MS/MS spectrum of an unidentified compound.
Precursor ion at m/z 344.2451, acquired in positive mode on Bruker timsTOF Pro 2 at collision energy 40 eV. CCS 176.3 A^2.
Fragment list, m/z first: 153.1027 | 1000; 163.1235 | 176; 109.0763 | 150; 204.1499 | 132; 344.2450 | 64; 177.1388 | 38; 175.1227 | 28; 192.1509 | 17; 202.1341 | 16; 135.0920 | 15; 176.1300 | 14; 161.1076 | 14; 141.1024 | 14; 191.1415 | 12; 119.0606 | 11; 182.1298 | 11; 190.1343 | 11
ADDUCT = [M+H]+
FORMULA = C19H29N5O
RDBE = 8
GROUPS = alcohol; secondary amine; pyridine; piperidine; pyrazole
SMILES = C1CCCCN1c1cc(CNCc2c(C)nn(CCO)c2C)ccn1
